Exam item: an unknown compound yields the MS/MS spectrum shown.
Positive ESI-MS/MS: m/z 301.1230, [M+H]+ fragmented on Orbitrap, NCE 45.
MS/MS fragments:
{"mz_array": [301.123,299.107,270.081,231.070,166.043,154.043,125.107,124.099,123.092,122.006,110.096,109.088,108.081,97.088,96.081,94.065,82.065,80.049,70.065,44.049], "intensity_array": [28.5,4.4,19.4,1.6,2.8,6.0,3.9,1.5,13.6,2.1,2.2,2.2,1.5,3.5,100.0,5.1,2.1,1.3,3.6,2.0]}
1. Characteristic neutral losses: CH5N (methylamine) to 270.081
2. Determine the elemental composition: C14H16N6S
3. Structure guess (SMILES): CN1CCC(c2nnc3sc(-c4ccncc4)nn23)CC1
